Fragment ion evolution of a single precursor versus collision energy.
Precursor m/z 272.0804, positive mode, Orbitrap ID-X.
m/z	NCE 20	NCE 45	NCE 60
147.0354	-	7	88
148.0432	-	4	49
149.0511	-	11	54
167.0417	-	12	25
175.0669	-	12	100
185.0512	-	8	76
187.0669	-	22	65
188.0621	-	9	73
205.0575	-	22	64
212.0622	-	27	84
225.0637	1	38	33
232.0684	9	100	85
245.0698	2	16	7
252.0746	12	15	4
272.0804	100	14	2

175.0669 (C10H8FN2+) becomes the base peak at high energy, while 272.0804 (C12H10F4N3+) holds that role at low energy.
adduct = [M+H]+
fragments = 252.0746 C12H9F3N3+, 232.0684 C12H8F2N3+, 212.0622 C12H7FN3+, 188.0621 C10H7FN3+, 187.0669 C11H8FN2+, 185.0512 C11H6FN2+, 175.0669 C10H8FN2+, 149.0511 C8H6FN2+
formula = C12H9F4N3
smiles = Fc1ccc2ncnc(NC3CC3C(F)(F)F)c2c1
